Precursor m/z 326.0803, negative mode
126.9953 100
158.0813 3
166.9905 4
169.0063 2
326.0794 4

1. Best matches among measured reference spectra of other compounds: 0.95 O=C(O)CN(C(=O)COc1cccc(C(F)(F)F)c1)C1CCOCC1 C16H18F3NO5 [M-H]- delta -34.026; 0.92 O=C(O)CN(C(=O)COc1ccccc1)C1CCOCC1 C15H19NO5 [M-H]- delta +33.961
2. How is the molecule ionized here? [M-H]-
3. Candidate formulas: C15H18ClNO5 (+0.7 ppm), C13H17N3O5S (-4.0 ppm), C14H13N7OS (-8.1 ppm), C11H14ClN7O3 (+8.9 ppm); 69 CHNOPSFCl formulas within 10 ppm
4. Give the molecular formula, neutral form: C15H18ClNO5
5. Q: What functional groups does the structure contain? carboxylic acid; amide; benzene ring; aryl chloride
6. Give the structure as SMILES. O=C(O)CN(C(=O)COc1ccc(Cl)cc1)C1CCOCC1
7. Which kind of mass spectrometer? Bruker timsTOF Pro 2
8. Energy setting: 20/40/60 eV combined
9. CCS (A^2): 255.2
